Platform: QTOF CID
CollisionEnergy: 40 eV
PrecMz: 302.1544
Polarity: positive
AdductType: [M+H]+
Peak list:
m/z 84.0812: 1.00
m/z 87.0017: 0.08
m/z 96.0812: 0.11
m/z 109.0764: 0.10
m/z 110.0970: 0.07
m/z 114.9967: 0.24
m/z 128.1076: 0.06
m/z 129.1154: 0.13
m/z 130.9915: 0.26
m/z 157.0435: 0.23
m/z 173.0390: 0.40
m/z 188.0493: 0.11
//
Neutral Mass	301.1460
Precursor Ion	C13H24N3O3S+
Fragments	188.0493 C6H10N3O2S+, 173.0390 C6H9N2O2S+, 157.0435 C6H9N2OS+, 130.9915 C3H3N2O2S+, 129.1154 C7H15NO+, 114.9967 C3H3N2OS+, 96.0812 C6H10N+, 84.0812 C5H10N+
Formula	C13H23N3O3S
Rdbe	4
Groups	sulfonamide; morpholine; imidazole
Smiles	CC1CN(S(=O)(=O)c2cn(C(C)C)cn2)CC(C)(C)O1
Name	2,2,6-trimethyl-4-{[1-(propan-2-yl)-1H-imidazol-4-yl]sulfonyl}morpholine
